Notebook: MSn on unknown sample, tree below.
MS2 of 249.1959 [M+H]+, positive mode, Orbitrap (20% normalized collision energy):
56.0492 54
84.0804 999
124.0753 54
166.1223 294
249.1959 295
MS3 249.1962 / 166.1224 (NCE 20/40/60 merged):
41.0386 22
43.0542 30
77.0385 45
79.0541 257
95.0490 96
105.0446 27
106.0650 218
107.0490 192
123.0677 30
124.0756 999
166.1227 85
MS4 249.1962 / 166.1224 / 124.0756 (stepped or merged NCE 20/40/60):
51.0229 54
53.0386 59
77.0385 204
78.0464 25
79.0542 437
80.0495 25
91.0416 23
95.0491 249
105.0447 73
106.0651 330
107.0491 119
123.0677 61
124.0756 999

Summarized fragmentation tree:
C15H25N2O+, minus C5H9N gives C10H16NO+, minus C3H6 gives C7H10NO+
Candidate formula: C15H24N2O
Canonical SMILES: c1c(OC(C)C)c(N)cc(C)c1C1CCNCC1
Name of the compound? 2-isopropoxy-5-methyl-4-(piperidin-4-yl)aniline
